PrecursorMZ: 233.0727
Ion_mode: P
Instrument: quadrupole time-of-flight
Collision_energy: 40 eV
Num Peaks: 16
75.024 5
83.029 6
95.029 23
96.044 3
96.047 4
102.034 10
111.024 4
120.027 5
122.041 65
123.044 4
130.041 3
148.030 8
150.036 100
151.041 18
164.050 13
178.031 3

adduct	[M+H-H2O]+
formula	C12H11FN2O3
smiles	c1c(F)ccc(O)c1NC(=O)Cc1cc(C)on1
